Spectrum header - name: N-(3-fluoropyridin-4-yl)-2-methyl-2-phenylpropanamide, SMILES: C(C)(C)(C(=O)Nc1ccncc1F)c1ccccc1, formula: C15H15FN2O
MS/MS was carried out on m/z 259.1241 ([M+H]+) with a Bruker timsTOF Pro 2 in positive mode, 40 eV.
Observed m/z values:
119.0861|71%
114.0357|3%
113.0516|80%
96.0250|2%
91.0549|100%
Ion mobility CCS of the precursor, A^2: 159.7
